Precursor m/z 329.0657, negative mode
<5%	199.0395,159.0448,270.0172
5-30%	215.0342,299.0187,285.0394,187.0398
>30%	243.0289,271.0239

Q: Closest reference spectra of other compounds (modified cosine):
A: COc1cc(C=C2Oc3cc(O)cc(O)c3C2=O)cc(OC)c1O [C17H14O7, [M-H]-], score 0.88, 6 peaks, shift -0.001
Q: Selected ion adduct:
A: [M-H]-
Q: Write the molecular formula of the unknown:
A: C17H14O7
Q: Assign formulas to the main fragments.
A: 299.0187 C15H7O7-; 285.0394 C15H9O6-; 271.0239 C14H7O6-
Q: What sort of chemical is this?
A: Benzenoids > Anthracenes > Anthraquinones
Q: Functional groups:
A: ketone, phenol, methoxy, benzene ring
Q: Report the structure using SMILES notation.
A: COc1c(O)cc2c(c1O)C(=O)c1c(cc(C)c(O)c1OC)C2=O
Q: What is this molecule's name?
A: Aurantio-obtusin
Q: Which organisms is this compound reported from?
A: Senna tora, Senna obtusifolia
Q: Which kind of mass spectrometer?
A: Orbitrap ID-X
Q: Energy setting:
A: NCE 60
